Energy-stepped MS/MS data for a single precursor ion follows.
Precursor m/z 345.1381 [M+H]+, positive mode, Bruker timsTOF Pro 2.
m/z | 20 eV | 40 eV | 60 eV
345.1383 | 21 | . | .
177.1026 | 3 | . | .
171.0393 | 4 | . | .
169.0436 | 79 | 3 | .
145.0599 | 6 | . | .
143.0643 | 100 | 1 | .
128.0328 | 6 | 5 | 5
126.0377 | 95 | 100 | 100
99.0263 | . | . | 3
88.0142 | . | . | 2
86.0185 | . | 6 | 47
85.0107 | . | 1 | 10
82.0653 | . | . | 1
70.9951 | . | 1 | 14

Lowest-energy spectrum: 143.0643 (C6H11N2S+) on top. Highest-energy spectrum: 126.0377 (C6H8NS+) on top.
1. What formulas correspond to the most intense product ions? 169.0436 C7H9N2OS+, 143.0643 C6H11N2S+, 126.0377 C6H8NS+
2. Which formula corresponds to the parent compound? C17H20N4O2S
3. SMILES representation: C(NC(=O)NCCOc1ccc(CC#N)cc1)c1nc(C)c(C)s1
